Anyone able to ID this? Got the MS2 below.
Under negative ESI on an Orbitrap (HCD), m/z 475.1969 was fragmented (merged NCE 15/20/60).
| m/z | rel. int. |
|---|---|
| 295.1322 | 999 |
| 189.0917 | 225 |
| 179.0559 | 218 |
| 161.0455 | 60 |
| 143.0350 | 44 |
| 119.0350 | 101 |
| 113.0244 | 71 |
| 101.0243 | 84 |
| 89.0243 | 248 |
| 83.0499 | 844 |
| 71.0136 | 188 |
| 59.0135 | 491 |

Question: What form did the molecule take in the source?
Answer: [M-H]-
Question: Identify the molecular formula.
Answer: C25H32O9
Question: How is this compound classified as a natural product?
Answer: Shikimates and Phenylpropanoids; Diarylheptanoids; Linear diarylheptanoids
Question: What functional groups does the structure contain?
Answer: ketone; phenol; alcohol; glycoside; benzene ring
Question: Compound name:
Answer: 1,7-bis(4-hydroxyphenyl)-5-[(2R,3R,4S,5S,6R)-3,4,5-trihydroxy-6-(hydroxymethyl)oxan-2-yl]oxyheptan-3-one
Question: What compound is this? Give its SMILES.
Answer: O=C(CCc1ccc(O)cc1)CC(CCc1ccc(O)cc1)OC1OC(CO)C(O)C(O)C1O
Question: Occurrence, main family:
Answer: Betulaceae
